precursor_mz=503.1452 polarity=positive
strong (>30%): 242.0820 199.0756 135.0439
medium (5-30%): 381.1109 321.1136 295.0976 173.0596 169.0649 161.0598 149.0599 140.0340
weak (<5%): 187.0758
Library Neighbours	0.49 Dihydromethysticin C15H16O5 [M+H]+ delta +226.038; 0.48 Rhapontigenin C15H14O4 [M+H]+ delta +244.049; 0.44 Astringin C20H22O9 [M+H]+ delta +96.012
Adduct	[M+H-H2O]+
Neutral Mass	520.1482
Candidate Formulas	C27H24N2O9 (+0.6 ppm), C17H24F3N10O2PS (-1.8 ppm), C23H31F2O7PS (-2.2 ppm), C23H23ClF6N4O (+3.9 ppm); 273 CHNOPSFCl formulas within 5 ppm
Formula	C27H24N2O9
Smiles	O=C(Oc1ccc([N+](=O)[O-])cc1)N1CCC(C(O)(c2ccc3c(c2)OCO3)c2ccc3c(c2)OCO3)CC1
Instrument	Orbitrap ID-X
Collision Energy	20% (normalized)
